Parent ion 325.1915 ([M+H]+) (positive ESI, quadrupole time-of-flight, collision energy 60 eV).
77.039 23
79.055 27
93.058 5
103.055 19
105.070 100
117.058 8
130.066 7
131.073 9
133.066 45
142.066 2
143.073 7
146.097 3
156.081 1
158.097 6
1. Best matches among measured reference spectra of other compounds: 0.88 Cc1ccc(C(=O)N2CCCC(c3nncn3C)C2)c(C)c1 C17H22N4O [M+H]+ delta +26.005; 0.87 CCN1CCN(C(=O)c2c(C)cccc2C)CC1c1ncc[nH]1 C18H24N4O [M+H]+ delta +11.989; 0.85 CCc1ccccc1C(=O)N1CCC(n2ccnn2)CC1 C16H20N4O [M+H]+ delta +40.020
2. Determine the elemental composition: C20H24N2O2
3. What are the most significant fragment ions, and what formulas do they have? 133.066 C9H9O+; 105.070 C8H9+; 79.055 C6H7+
4. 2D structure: Cc1ccc(C(=O)N2CCC(O)(Cc3ccccn3)CC2)cc1C
